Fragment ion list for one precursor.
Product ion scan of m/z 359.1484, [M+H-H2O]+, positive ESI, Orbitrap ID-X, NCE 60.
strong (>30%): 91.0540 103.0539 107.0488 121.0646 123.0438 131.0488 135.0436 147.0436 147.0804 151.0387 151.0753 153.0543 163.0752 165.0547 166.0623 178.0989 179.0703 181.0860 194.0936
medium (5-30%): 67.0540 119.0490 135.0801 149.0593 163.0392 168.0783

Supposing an [M+H-H2O]+ ion, M works out to 359.1484 + 17.0033 = 376.1517 Da.
Even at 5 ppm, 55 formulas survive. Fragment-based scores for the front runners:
C18H26F2O4S -0.8 ppm, 100%
C15H25ClN4O5 +0.9 ppm, 100%
C20H24O7 -1.4 ppm, 100%
Coverage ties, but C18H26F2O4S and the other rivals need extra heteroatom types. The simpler C20H24O7 is right (-1.4 ppm; RDBE 9).
Observed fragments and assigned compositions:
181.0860 C10H13O3+, loss of C10H10O3
178.0989 C11H14O2+, loss of C9H9O4
163.0752 C10H11O2+, loss of C10H12O4
123.0438 C7H7O2+, loss of C13H16O4
121.0646 C8H9O+, loss of C12H14O5; methoxybenzyl
Each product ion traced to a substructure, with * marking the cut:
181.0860 *Cc1cc(OC)c(OC)c(OC)c1
163.0752 *CC(C)Oc1ccc(*)cc1OC
123.0438 *Oc1ccc(*)cc1OC
Match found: C20H24O7 / COc1cc(C(=O)O)ccc1OC(C)Cc1cc(OC)c(OC)c(OC)c1
